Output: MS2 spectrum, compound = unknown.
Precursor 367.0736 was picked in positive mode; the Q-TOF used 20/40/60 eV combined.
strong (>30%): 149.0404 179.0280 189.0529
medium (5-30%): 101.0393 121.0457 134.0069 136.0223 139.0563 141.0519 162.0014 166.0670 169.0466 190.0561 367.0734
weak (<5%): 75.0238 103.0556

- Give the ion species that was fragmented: [M+H]+
- Mass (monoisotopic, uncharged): 366.0650
- Formula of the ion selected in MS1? C17H14F3N2O2S+
- Key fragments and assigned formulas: 189.0529 C9H8F3O+
- What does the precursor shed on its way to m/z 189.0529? C8H6N2OS
- What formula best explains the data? C17H13F3N2O2S
- Which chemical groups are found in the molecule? amide, benzene ring, thiazole, aryl fluoride
- Structure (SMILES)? CC(NC(=O)c1ccc2ncsc2c1)c1ccc(F)cc1OC(F)F
